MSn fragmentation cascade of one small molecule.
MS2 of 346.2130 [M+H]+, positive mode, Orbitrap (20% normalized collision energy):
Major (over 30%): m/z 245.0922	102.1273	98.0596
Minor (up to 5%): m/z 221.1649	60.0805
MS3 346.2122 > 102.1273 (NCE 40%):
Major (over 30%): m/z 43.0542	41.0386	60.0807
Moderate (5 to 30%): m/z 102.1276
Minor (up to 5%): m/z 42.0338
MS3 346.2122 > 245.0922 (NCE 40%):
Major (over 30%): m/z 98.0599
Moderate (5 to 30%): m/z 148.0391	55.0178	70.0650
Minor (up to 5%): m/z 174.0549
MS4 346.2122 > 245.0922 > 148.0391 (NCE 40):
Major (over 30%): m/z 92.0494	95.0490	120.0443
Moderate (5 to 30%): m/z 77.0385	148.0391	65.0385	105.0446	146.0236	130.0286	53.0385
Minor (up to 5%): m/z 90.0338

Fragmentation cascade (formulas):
C19H28N3O3+ -(C13H12N2O3)-> C6H16N+
C19H28N3O3+ -(C6H15N)-> C13H13N2O3+ -(C5H7NO)-> C8H6NO2+
Formula	C19H27N3O3
Smiles	CCCN(C(=O)c1ccccc1NC(=O)C1CCCC(=O)N1)C(C)C
